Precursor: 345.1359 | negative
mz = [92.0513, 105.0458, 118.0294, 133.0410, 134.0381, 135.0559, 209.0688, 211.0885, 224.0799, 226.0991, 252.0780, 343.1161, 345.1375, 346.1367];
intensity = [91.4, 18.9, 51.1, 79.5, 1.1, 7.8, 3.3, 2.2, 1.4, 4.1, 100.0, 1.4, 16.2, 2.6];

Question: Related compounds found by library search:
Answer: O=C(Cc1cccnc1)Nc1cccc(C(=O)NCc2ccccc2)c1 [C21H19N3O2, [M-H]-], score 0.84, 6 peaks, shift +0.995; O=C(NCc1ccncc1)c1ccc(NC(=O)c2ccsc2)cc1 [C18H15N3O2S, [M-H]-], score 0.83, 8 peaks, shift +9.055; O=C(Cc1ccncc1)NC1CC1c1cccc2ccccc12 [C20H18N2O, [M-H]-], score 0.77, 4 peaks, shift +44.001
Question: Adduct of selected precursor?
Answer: [M-H]-
Question: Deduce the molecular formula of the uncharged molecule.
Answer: C20H18N4O2
Question: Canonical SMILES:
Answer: Cc1ncccc1C(=O)Nc1cccc(C(=O)NCc2ccccn2)c1
Question: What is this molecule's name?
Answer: 2-methyl-N-(3-{[(pyridin-2-yl)methyl]carbamoyl}phenyl)pyridine-3-carboxamide
Question: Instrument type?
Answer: Bruker timsTOF Pro 2
Question: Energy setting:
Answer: 40 eV
Question: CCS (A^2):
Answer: 191.4
